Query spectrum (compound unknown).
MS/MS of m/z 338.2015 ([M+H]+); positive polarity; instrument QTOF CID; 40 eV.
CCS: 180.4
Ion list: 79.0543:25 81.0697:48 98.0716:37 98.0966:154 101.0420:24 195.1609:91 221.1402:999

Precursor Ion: C16H28N5OS+
Formula: C16H27N5OS
Rdbe: 6
Smiles: CSC1(CNC(=O)N2CCCC(Cn3nc(C)nc3C)C2)CC1
